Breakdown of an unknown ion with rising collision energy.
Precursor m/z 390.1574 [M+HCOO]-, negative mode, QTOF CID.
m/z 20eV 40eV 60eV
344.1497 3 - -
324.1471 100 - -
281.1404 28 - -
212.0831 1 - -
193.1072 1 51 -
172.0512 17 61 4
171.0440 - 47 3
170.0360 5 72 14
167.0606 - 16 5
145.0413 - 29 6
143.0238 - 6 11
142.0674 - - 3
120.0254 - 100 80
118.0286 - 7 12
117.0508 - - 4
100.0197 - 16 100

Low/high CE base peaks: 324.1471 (C17H18N5O2-) / 100.0197 (C7H2N-).
1. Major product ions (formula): 324.1471 C17H18N5O2-, 281.1404 C16H17N4O-, 172.0512 C9H6N3O-, 170.0360 C9H4N3O-, 145.0413 C8H5N2O-, 143.0238 C8H3N2O-, 120.0254 C7H3FN-, 118.0286 C7H4NO-
2. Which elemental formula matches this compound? C17H20FN5O2
3. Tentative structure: CC(C)c1noc(CCCNC(=O)NCc2ccc(C#N)cc2F)n1
4. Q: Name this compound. 1-[(4-cyano-2-fluorophenyl)methyl]-3-{3-[3-(propan-2-yl)-1,2,4-oxadiazol-5-yl]propyl}urea
